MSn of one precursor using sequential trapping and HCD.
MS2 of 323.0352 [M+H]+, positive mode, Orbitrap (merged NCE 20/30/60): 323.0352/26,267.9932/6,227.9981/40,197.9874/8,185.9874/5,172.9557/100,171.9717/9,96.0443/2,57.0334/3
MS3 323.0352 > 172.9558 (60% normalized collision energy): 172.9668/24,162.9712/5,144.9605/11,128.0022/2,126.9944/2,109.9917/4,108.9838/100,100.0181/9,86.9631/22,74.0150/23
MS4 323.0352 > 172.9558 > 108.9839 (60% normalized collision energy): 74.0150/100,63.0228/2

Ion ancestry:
C15H13Cl2N2O2+ -(C8H10N2O)-> C7H3Cl2O+ -(CHClO)-> C6H2Cl+
1. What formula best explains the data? C15H12Cl2N2O2
2. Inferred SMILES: c1cc(OC2CN(C(=O)c3ccc(Cl)cc3Cl)C2)ccn1
